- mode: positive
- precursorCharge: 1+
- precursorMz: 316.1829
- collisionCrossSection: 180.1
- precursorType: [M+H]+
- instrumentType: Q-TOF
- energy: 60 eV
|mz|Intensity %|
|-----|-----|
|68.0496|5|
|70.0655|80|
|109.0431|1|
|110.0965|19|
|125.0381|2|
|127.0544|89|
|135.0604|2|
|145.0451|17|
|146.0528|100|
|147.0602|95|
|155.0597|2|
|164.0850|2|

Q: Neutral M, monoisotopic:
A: 315.1747
Q: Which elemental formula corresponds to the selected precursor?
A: C18H23FN3O+
Q: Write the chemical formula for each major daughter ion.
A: 147.0602 C10H8F+; 146.0528 C10H7F+; 145.0451 C10H6F+; 127.0544 C10H7+; 110.0965 C7H12N+; 70.0655 C4H8N+; 68.0496 C4H6N+
Q: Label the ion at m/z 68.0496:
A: C4H6N+
Q: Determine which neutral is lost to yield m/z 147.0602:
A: C8H15N3O
Q: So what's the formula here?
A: C18H22FN3O
Q: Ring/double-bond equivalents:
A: 9
Q: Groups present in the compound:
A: tertiary amine, urea, benzene ring, aryl fluoride
Q: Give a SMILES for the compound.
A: O=C(NCC1CCN1C1CC1)NC1C2Cc3cc(F)ccc3C21
Q: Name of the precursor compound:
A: 1-[(1-cyclopropylazetidin-2-yl)methyl]-3-{4-fluoro-1H,1aH,6H,6aH-cyclopropa[a]inden-1-yl}urea
